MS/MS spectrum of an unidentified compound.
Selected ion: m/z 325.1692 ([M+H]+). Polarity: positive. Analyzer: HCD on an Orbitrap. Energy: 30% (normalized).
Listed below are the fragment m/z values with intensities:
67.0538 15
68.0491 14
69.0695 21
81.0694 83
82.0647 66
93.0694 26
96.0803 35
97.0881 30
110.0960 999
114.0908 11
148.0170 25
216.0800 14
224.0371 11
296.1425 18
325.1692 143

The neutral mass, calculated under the [M+H]+ assumption, is 325.1692 - 1.0073 = 324.1619 Da.
Taking C15H24N4O2S from the 14 candidates at 5 ppm (-0.2 ppm error, RDBE 6).
Main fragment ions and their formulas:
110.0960 C7H12N+, loss of C8H13N3O2S
96.0803 C6H10N+, loss of C9H15N3O2S
82.0647 C5H8N+, loss of C10H17N3O2S
81.0694 C6H9+, loss of C9H16N4O2S
Likely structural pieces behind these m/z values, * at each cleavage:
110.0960 *C1CCNC12CCC2
96.0803 *CCNC1(*)CCC1
82.0647 *CNC1(*)CCC1
These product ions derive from O=S(=O)(NC1CCNC12CCC2)c1ccnn1CC1CCC1, molecular formula C15H24N4O2S.
